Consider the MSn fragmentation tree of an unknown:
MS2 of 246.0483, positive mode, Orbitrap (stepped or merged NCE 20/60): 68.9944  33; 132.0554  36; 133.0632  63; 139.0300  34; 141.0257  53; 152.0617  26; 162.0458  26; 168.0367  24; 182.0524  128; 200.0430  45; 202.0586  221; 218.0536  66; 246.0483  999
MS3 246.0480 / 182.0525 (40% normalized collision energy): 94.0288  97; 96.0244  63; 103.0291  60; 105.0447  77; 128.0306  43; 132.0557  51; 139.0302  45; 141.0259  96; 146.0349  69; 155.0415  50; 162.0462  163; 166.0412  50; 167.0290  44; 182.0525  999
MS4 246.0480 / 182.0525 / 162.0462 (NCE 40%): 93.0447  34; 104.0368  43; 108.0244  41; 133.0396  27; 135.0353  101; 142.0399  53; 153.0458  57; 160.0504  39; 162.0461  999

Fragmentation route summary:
C9H7F3N3O2+, minus CHFO2 gives C8H6F2N3+, minus FH gives C8H5FN3+
1. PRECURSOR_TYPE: [M+H]+
2. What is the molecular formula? C9H6F3N3O2
3. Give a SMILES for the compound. Cn1c(C(F)(F)F)nc2cncc(C(=O)O)c21
